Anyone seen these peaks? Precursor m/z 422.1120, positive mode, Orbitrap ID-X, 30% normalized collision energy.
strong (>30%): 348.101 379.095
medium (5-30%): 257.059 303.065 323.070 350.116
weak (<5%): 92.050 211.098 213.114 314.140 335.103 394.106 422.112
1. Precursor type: [M+H]+
2. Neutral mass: 421.1054
3. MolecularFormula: C20H16ClN7O2
4. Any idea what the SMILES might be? CN(CC(=O)O)c1ncc(-c2nnnn2-c2ccccc2)c(-c2ccc(Cl)cc2)n1
